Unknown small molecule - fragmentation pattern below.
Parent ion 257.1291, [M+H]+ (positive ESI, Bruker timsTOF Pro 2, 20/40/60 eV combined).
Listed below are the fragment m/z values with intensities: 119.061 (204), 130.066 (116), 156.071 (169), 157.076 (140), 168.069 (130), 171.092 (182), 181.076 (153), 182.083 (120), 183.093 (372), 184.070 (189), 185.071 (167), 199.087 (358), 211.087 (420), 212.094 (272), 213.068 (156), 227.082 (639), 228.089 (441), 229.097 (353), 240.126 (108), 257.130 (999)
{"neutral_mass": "256.1212", "precursor_ion": "C15H17N2O2+", "fragments": "228.089 C13H12N2O2+; 227.082 C13H11N2O2+; 211.087 C13H11N2O+; 199.087 C12H11N2O+; 183.093 C12H11N2+", "neutral_losses": "C2H6O (ethanol) to 211.087; C3H6O2 (C3H6O2 (methyl acetate or propionic acid)) to 183.093", "formula": "C15H16N2O2", "rdbe": "9", "groups": "phenol; benzene ring", "smiles": "Oc1ccc(C=C(C)c2cnccn2)cc1OCC"}
